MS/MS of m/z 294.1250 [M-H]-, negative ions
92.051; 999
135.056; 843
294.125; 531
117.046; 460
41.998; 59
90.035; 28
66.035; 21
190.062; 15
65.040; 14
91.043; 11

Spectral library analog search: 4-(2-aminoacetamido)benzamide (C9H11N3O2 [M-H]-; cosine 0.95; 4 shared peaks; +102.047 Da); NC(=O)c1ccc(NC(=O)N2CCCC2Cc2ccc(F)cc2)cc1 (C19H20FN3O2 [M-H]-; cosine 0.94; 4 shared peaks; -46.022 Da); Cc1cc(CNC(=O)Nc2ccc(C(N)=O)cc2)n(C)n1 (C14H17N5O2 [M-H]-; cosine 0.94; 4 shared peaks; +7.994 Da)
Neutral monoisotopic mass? 295.1321
Formulas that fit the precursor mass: C17H17N3O2 (+0.7 ppm), C12H20F3N3S (-2.5 ppm), C9H21N5O4S (+2.9 ppm), C12H18ClN7 (+3.6 ppm); 12 CHNOPSFCl formulas within 5 ppm
Determine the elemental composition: C17H17N3O2
Diagnostic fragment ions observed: 41.998 = cyanate
Structural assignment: NC(=O)c1ccc(NC(=O)C2Cc3ccccc3CN2)cc1
Best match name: N-(4-carbamoylphenyl)-1,2,3,4-tetrahydroisoquinoline-3-carboxamide
Instrument: Orbitrap ID-X, MSn scans merged into one pseudo-MS2
Energy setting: merged NCE 20/40/45/60
